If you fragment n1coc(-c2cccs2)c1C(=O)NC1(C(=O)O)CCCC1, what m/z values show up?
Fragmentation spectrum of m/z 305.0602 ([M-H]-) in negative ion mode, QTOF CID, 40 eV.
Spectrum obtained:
strong (>30%): 122.0071 [C6H4NS-] 150.0022 [C7H4NOS-]
medium (5-30%): 120.9993 [C6H3NS-] 233.0745 [C12H13N2OS-]
weak (<5%): 149.0720 [C8H9N2O-] 90.0349 [C6H4N-] 163.0589 215.0653 [C12H11N2S-] 175.9817 [C8H2NO2S-] 204.0360 188.0537 199.0881
